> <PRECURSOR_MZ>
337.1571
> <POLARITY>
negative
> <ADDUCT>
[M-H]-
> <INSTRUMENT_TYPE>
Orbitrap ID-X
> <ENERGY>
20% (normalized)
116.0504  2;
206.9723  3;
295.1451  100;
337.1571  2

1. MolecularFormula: C20H22N2O3
2. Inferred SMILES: COc1cc(C)cc(CNC(=O)C2Cc3ccccc3N2C(C)=O)c1
